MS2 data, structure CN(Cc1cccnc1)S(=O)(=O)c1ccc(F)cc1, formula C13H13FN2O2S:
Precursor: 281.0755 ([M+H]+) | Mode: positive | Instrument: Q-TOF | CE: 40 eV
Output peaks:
Masse 107.061 Int. 100
Masse 121.077 Int. 89
Masse 93.058 Int. 51 C6H7N+
Masse 79.042 Int. 26 C5H5N+
Masse 94.065 Int. 15 C6H8N+
Masse 80.049 Int. 10 C5H6N+
Masse 92.050 Int. 4 C6H6N+
CCS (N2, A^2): 163.2
